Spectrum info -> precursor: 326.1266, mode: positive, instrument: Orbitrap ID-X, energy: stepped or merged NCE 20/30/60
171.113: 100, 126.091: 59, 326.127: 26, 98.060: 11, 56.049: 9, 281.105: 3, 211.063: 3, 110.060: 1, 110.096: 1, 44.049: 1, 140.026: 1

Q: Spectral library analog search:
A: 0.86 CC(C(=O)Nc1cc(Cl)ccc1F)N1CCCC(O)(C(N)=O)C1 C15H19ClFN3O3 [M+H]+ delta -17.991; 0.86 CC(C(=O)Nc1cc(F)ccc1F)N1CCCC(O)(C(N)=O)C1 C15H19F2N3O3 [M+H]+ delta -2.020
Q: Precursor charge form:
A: [M+H]+
Q: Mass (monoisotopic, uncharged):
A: 325.1193
Q: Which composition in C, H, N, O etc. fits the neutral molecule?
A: C15H20ClN3O3
Q: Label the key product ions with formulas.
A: 171.113 C8H15N2O2+; 126.091 C7H12NO+; 98.060 C5H8NO+; 56.049 C3H6N+
Q: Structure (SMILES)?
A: CC(C(=O)Nc1ccccc1Cl)N1CCC(O)(C(N)=O)CC1
